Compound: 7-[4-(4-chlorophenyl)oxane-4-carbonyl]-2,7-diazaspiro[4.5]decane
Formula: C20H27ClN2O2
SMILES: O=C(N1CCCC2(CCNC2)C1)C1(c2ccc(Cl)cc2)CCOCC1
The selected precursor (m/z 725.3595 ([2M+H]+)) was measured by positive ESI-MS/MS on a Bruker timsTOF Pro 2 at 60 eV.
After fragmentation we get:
#mass abundance
82.0640 0.04
108.0812 0.03
125.0138 0.04
141.1412 0.04
151.0333 0.03
177.0464 0.04
195.0571 0.35
363.1841 1.00
Ion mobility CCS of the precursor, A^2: 265.4
